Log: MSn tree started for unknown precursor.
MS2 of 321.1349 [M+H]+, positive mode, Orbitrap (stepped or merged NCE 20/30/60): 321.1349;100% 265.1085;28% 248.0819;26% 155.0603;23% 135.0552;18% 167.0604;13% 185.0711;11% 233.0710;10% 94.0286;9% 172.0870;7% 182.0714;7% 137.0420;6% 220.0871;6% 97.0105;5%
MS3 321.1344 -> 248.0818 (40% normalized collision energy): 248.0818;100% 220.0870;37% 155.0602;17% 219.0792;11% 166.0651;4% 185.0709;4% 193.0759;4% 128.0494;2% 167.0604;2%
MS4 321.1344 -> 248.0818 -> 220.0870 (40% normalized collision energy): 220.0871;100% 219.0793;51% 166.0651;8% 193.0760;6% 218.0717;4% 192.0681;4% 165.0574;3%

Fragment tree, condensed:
C18H17N4O2+ -(C3H7NO)-> C15H10N3O+ -(CO)-> C14H10N3+
Question: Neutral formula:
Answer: C18H16N4O2
Question: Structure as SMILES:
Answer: CCC(=O)N1N=C(c2ccco2)CC1c1ccc2nccnc2c1
